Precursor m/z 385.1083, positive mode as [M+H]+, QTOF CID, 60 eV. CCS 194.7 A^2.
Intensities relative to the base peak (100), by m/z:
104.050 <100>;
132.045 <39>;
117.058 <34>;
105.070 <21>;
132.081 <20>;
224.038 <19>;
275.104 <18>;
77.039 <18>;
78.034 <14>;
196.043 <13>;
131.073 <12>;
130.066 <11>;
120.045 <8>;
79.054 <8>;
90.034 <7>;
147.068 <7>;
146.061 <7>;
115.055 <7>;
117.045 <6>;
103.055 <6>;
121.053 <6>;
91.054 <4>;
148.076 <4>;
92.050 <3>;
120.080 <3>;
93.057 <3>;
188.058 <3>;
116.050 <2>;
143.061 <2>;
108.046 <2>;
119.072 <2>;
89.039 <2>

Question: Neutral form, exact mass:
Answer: 384.1005
Question: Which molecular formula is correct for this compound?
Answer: C17H16N6O3S
Question: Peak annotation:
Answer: 275.104 C15H11N6+, 224.038 C10H10NO3S+, 132.081 C9H10N+, 132.045 C8H6NO+, 117.058 C8H7N+, 104.050 C7H6N+, 78.034 C5H4N+, 77.039 C6H5+
Question: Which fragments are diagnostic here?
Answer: 77.039 = phenyl
Question: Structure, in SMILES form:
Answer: O=C(Nc1nnc(-c2ccccn2)[nH]1)c1cccc(N2CCCS2(=O)=O)c1
